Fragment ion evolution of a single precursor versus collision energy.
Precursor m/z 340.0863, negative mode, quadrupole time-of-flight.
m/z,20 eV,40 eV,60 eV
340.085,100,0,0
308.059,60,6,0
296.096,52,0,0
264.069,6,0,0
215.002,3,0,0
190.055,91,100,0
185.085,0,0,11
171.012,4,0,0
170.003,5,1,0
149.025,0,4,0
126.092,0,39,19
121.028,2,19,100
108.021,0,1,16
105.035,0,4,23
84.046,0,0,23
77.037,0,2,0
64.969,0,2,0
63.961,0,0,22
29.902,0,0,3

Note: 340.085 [C15H18NO6S-] is the top peak at low CE, replaced by 121.028 [C7H5O2-] once the energy is high.
Adduct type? [M-H]-. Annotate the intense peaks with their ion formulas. 308.059 C14H14NO5S-, 296.096 C14H18NO4S-, 190.055 C7H12NO3S-, 126.092 C7H12NO-, 121.028 C7H5O2-, 108.021 C6H4O2-, 105.035 C7H5O-, 84.046 C4H6NO-. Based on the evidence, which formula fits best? C15H19NO6S. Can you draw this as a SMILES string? COc1ccc(C(=O)O)cc1S(=O)(=O)NC12CC1COC2(C)C. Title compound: 3-({2,2-dimethyl-3-oxabicyclo[3.1.0]hexan-1-yl}sulfamoyl)-4-methoxybenzoic acid.
